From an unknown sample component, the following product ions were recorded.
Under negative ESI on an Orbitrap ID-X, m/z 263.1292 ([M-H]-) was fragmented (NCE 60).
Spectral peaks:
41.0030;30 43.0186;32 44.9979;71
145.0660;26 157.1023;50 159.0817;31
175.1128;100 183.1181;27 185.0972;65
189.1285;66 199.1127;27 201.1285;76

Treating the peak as [M-H]- leaves a neutral of 263.1292 + 1.0073 = 264.1365 Da.
Entry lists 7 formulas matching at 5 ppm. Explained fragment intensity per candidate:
C15H20O4 +1.2 ppm, 100%
C8H20N6O2S -1.4 ppm, 22%
C12H21FO5 -3.1 ppm, 22%
C10H21ClN4O2 +4.4 ppm, 27%
C10H21ClN4O2 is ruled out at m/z 201.1285, a fragment that C15H20O4 explains as C14H17O-.
Looks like C15H20O4 is the answer: fragments fit, +1.2 ppm, RDBE 6.
Assigned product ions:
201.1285 C14H17O-, loss of CH2O3
189.1285 C13H17O-, loss of C2H2O3
185.0972 C13H13O-, loss of C2H6O3
175.1128 C12H15O-, loss of C3H4O3
44.9979 CHO2-, loss of C14H18O2
What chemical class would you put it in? Lipids and lipid-like molecules > Prenol lipids > Terpene lactones
The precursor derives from Blennin B (C15H20O4), SMILES CC1=C2CC(C)(C)CC2C(O)C2=C(C1)C(=O)OC2O.
